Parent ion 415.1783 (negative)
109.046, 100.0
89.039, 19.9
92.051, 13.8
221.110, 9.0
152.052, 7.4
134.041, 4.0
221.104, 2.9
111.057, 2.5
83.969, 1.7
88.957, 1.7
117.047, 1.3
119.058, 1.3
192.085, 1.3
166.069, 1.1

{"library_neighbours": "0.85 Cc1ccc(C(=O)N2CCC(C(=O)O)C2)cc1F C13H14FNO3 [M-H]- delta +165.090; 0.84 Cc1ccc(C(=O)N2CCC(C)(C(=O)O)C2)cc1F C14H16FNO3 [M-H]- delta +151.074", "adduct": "[M+HCOO]-", "candidate_formulas": "C20H23FN4O2 (-1.1 ppm), C19H27FO6 (+2.5 ppm), C16H32Cl2N2O3 (+3.0 ppm), C20H32ClO2P (-7.4 ppm); 61 CHNOPSFCl formulas within 10 ppm", "formula": "C20H23FN4O2", "groups": "amide; urea; benzene ring; pyridine; piperazine; aryl fluoride", "smiles": "Cc1ccc(C(=O)N2CCN(C(=O)NCc3ccncc3C)CC2)cc1F", "name": "4-(3-fluoro-4-methylbenzoyl)-N-[(3-methylpyridin-4-yl)methyl]piperazine-1-carboxamide", "instrument": "Bruker timsTOF Pro 2", "collision_energy": "60 eV", "ccs": "276.1"}
